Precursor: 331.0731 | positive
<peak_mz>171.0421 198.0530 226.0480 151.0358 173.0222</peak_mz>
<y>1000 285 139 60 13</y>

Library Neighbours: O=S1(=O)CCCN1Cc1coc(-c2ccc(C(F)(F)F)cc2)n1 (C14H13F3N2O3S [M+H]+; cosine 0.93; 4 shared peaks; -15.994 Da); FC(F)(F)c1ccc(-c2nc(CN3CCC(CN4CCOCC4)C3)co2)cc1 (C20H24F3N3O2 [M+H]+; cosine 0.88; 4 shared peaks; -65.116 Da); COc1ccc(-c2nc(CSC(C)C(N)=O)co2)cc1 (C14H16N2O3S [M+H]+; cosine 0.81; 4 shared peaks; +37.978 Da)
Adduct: [M+H]+
Candidate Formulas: C10H17Cl2FN4O3 (-1.1 ppm), C13H12F2N2O6 (-1.6 ppm), C14H13F3N2O2S (+2.5 ppm), C19H11ClN4 (-4.2 ppm), C24H10O2 (-6.8 ppm); 101 CHNOPSFCl formulas within 10 ppm
Formula: C14H13F3N2O2S
Smiles: CC(SCc1coc(-c2ccc(C(F)(F)F)cc2)n1)C(N)=O
Name: 2-[({2-[4-(trifluoromethyl)phenyl]-1,3-oxazol-4-yl}methyl)sulfanyl]propanamide
Instrument: Bruker timsTOF Pro 2
Collision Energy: 40 eV
Ccs: 170.6
